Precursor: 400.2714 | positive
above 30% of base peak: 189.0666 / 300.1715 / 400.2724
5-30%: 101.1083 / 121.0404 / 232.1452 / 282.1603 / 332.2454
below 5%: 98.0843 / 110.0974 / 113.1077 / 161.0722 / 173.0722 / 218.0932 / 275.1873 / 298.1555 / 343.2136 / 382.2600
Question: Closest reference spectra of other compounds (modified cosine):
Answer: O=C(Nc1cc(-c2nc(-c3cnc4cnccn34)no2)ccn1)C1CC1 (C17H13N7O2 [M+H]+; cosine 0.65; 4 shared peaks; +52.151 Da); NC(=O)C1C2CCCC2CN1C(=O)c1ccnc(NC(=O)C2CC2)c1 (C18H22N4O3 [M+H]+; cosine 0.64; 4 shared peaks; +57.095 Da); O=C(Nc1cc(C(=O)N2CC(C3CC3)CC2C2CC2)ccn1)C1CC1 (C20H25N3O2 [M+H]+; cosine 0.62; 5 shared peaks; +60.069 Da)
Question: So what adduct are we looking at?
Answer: [M+H]+
Question: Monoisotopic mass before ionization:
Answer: 399.2634
Question: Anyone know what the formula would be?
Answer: C22H33N5O2
Question: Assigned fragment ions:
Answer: 332.2454 C18H30N5O+; 300.1715 C17H22N3O2+; 282.1603 C17H20N3O+; 232.1452 C13H18N3O+; 189.0666 C10H9N2O2+; 161.0722 C9H9N2O+; 121.0404 C6H5N2O+; 101.1083 C5H13N2+
Question: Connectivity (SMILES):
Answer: CN1CCN(CC2(C)CCN(C(=O)c3ccnc(NC(=O)C4CC4)c3)CC2)CC1
Question: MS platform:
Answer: Bruker timsTOF Pro 2
Question: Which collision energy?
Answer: 40 eV
Question: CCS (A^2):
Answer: 193.8
